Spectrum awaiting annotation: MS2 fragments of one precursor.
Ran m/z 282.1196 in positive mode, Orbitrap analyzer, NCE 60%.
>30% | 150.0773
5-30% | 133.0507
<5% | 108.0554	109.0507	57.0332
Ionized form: [M+H]+. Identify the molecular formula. C11H15N5O4. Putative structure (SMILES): Cc1nc(N)c2ncn(C3OC(CO)C(O)C3O)c2n1. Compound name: 2-Methyladenosine.
